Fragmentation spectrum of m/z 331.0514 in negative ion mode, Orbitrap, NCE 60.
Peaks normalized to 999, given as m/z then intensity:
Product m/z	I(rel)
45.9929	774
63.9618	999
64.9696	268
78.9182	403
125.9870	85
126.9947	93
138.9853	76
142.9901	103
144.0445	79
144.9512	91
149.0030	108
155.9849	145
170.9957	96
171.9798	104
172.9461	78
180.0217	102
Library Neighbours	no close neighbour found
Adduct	[M-H]-
Formula	C13H17ClN2O4S
Fragments	155.9849 C6H3ClNO2-; 144.9512 C5H2ClOS-; 64.9696 HO2S-; 63.9618 O2S-; 45.9929 NO2-
Smiles	c1(S(=O)(=O)NC2CCC(C)CC2)ccc(Cl)c([N+](=O)[O-])c1
